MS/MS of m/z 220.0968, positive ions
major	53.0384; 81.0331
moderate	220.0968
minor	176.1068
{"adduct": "[M+H]+", "candidate_formulas": "C12H13NO3 (-0.1 ppm), C10H15F2NS (+0.9 ppm), C7H14ClN5O (+3.8 ppm), C6H14N5O2P (+4.6 ppm)", "formula": "C12H13NO3", "fragments": "81.0331 C5H5O+, 53.0384 C4H5+", "groups": "carboxylic acid, furan", "smiles": "C(=O)(O)c1cc(C)n(Cc2ccco2)c1C", "instrument": "Orbitrap ID-X", "collision_energy": "stepped or merged NCE 15/20/60"}
